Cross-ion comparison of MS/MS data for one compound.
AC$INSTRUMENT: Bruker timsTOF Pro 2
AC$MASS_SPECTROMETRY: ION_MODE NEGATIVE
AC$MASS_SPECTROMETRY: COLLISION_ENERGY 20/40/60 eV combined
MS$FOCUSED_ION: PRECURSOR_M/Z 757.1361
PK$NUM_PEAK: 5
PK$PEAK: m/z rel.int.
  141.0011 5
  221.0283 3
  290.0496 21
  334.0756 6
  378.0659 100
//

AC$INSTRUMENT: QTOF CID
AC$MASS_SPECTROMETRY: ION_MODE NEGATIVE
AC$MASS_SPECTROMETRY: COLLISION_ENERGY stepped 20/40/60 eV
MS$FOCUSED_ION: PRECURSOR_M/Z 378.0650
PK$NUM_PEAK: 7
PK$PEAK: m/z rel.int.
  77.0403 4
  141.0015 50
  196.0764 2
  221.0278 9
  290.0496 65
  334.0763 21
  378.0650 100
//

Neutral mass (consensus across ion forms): 379.0717 from 757.1361 as [2M-H]-; 379.0723 from 378.0650 as [M-H]-
1. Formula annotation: C17H17NO7S
2. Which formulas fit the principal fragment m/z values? from the [M-H]- precursor, 334.0763 C16H16NO5S-, 290.0496 C14H12NO4S-, 221.0278 C11H9O3S-, 141.0015 C6H5O2S-, 77.0403 C6H5-
3. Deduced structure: O=C(O)C1CN(C(=O)c2occc2CS(=O)(=O)c2ccccc2)CCO1
